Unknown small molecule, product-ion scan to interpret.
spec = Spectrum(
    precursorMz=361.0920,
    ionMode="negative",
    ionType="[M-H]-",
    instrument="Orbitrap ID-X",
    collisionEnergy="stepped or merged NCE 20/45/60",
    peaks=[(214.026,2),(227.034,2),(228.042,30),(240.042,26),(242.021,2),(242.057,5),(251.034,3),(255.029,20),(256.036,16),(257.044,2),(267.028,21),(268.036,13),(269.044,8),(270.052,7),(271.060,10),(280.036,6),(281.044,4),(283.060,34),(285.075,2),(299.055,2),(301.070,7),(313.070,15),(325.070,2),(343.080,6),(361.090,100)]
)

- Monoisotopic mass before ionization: 362.1002
- Formula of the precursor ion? C18H17O8-
- For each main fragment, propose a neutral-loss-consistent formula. 283.060 C16H11O5-, 240.042 C14H8O4-, 228.042 C13H8O4-
- Peak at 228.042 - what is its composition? C13H8O4-
- Which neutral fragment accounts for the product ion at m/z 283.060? C2H6O3
- Elemental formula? C18H18O8
- Total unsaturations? 10
- Inferred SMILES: COc1cc(O)c(C(CO)C(O)CO)c2oc3cccc(O)c3c(=O)c12
- Name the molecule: Secosterigmatocystin
- Name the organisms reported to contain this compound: Bipolaris sorokiniana, Aspergillus nidulans
